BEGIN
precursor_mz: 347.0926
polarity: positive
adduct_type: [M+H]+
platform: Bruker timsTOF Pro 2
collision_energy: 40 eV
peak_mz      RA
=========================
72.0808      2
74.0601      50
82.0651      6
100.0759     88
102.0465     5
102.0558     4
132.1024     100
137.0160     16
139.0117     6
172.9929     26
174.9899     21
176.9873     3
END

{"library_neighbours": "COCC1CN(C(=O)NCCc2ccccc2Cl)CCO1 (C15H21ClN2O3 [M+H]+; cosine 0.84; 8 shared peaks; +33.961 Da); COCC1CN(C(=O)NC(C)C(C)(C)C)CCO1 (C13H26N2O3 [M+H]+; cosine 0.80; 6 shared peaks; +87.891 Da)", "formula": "C15H20Cl2N2O3", "precursor_ion": "C15H21Cl2N2O3+", "smiles": "Clc1cccc(C(C)NC(=O)N2CCOC(COC)C2)c1Cl", "name": "N-[1-(2,3-dichlorophenyl)ethyl]-2-(methoxymethyl)morpholine-4-carboxamide"}
